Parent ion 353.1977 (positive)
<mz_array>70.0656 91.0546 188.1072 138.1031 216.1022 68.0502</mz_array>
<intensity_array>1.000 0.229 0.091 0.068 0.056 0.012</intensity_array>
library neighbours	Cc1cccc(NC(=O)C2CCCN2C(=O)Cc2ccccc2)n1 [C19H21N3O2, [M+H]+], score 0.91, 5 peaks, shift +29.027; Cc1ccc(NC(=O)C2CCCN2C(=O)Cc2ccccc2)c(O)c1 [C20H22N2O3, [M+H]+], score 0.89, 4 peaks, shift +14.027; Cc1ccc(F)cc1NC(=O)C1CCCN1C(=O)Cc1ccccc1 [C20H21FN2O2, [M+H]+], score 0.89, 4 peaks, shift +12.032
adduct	[M+H]+
neutral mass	352.1899
candidate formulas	C20H24N4O2 (+1.4 ppm), C10H22F2N10O2 (+2.5 ppm), C18H29N2O3P (-3.3 ppm), C15H30FN2O4P (-6.5 ppm), C13H29FN6S2 (+7.1 ppm); 40 CHNOPSFCl formulas within 10 ppm
formula	C20H24N4O2
fragments	216.1022 C13H14NO2+; 188.1072 C12H14NO+; 138.1031 C7H12N3+; 91.0546 C7H7+; 70.0656 C4H8N+
diagnostic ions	91.0546 = benzyl/tropylium, 70.0656 = pyrrolinium (proline/pyrrolidine immonium)
smiles	O=C(C1CCCN1C(=O)Cc1ccccc1)N1CCC(n2cccn2)C1
instrument	Bruker timsTOF Pro 2
collision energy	40 eV
ccs	178.2
